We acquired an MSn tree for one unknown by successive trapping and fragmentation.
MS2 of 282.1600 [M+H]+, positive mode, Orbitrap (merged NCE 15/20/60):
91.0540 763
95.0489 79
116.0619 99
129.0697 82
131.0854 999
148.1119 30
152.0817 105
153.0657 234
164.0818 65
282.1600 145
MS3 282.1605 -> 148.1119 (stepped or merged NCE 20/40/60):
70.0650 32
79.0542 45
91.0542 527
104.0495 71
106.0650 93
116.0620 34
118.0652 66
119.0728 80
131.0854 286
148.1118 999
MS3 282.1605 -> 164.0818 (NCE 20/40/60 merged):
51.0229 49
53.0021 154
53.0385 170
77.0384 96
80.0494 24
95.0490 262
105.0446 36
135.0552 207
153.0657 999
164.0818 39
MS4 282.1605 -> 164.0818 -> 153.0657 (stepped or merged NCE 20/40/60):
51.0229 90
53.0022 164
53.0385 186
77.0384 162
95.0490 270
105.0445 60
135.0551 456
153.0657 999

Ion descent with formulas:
C17H20N3O+ -(C7H6N2O)-> C10H14N+
C17H20N3O+ -(C9H10)-> C8H10N3O+
Q: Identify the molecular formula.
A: C17H19N3O
Q: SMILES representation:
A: O=C(NC(c1ccccc1)C1CC1)c1cc(C2CC2)[nH]n1
